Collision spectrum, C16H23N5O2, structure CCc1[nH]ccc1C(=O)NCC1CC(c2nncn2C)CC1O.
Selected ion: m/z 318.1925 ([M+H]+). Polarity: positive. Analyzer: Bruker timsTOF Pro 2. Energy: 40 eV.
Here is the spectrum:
#peak_mz|Relative|assignment
94.0659|7.5|C6H8N+
107.0373|3.3|
122.0608|100.0|C7H8NO+
150.1036|2.9|C8H12N3+
162.1036|21.6|C9H12N3+
179.1302|9.8|C9H15N4+
180.1173|5.3|
197.1408|18.7|C9H17N4O+
